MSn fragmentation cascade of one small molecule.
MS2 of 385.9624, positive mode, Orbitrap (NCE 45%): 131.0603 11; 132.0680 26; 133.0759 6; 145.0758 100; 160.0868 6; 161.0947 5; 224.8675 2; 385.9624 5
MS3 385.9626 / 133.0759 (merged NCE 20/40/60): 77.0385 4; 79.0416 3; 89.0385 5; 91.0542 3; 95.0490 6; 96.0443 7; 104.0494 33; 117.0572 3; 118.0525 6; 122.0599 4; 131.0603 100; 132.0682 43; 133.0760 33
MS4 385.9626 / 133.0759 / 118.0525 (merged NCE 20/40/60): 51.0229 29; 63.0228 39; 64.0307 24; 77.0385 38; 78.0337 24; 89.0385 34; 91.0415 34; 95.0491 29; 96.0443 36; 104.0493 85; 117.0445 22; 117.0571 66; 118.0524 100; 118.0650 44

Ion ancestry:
C13H13BrN3O2S2+, minus C5H4BrNO2S2 gives C8H9N2+, minus CH3 gives C7H6N2+
Q: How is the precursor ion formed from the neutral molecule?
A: [M+H]+
Q: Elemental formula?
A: C13H12BrN3O2S2
Q: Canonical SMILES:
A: C(CNS(=O)(=O)c1ccc(Br)s1)c1c[nH]c2ncccc12
Q: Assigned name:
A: 5-BROMO-N-(2-{1H-PYRROLO[2,3-B]PYRIDIN-3-YL}ETHYL)THIOPHENE-2-SULFONAMIDE
